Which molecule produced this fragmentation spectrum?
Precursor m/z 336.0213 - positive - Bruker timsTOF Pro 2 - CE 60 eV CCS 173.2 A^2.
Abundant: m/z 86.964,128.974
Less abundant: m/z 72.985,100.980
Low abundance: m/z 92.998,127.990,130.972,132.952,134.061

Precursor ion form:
[M+H]+
Deduce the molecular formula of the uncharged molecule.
C14H10ClN3O3S
Substructure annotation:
amide, methoxy, benzene ring, furan, aryl chloride
What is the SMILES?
COc1cccc(-c2nsc(NC(=O)c3ccoc3Cl)n2)c1
Exam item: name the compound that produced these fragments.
2-chloro-N-[3-(3-methoxyphenyl)-1,2,4-thiadiazol-5-yl]furan-3-carboxamide
